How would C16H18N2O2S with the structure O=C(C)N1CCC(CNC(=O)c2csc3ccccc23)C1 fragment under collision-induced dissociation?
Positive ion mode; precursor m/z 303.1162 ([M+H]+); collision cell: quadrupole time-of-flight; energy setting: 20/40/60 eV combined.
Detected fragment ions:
89.040 13
133.011 21
161.006 100
261.106 4
303.117 16
